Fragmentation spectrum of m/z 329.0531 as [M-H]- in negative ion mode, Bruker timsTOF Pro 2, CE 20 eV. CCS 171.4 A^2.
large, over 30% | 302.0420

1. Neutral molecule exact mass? 330.0605
2. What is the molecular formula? C14H16ClFN2O2S
3. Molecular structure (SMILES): N#CC(NS(=O)(=O)c1cccc(Cl)c1F)C1CCCCC1
